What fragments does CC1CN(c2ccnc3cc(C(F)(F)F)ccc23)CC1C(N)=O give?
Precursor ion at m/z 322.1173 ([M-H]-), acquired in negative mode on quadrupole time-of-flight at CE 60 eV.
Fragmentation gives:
Ion m/z	abundance	assignment
211.0493	100	C10H6F3N2-
196.0379	34	C10H5F3N-
235.0498	14	C12H6F3N2-
184.0364	5
209.0332	4	C10H4F3N2-
182.0301	4
249.0635	3	C13H8F3N2-
164.0486	2
